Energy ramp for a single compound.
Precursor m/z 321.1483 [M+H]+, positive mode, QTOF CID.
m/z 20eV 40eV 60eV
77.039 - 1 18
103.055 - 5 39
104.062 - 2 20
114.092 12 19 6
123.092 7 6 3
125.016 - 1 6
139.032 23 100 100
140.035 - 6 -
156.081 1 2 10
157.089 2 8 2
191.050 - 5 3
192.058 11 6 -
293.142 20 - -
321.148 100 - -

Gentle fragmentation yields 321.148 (C16H22ClN4O+) as the main ion, while stronger fragmentation makes 139.032 (C8H8Cl+) the main ion.
{"fragments": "139.032 C8H8Cl+; 114.092 C6H12NO+; 104.062 C8H8+; 103.055 C8H7+; 77.039 C6H5+", "formula": "C16H21ClN4O", "smiles": "Cc1cc(Cl)ccc1Cn1cc(CN2CCCC2CO)nn1", "name": "[1-({1-[(4-chloro-2-methylphenyl)methyl]-1H-1,2,3-triazol-4-yl}methyl)pyrrolidin-2-yl]methanol"}
